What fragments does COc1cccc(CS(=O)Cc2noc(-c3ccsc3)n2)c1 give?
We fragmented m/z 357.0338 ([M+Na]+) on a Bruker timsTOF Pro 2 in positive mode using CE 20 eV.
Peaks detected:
- high (above 30% of base peak): 357.0342, 235.9691
- mid (5-30%): 237.9641, 234.9573, 192.0232
- low (below 5%): 237.9740, 236.9772, 236.9645, 192.0184, 144.0556
